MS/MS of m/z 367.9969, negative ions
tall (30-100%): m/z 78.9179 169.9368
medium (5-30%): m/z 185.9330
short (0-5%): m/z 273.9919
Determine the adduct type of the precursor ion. [M-H]-. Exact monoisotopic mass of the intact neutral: 369.0034. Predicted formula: C15H16BrNO3S. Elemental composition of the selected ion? C15H15BrNO3S-. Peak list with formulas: 169.9368 C6H3BrO-, 78.9179 Br-. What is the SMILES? CCc1ccccc1NS(=O)(=O)c1ccc(Br)c(OC)c1. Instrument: Bruker timsTOF Pro 2. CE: 60 eV. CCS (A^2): 175.2.
